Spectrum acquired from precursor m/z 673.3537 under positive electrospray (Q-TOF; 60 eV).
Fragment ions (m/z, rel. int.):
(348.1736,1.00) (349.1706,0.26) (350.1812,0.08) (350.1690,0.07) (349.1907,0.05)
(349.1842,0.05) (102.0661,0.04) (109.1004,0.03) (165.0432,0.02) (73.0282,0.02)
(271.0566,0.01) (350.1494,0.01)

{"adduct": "[2M+Na]+", "neutral_mass": "325.1824", "formula": "C16H27N3O2S", "precursor_ion": "C32H54N6NaO4S2+", "groups": "urea, thiazole", "smiles": "CC(C)OC1CCC(NC(=O)NCC(C)c2nccs2)CC1"}
